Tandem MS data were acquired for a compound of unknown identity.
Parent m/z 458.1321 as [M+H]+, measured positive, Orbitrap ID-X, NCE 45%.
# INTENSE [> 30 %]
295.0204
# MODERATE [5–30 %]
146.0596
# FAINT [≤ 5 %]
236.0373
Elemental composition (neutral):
C21H23N5O3S2
Any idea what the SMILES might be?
O=C(c1ccc(NC2=NC3CS(=O)(=O)CC3S2)cc1)N1CCN(c2ccccn2)CC1
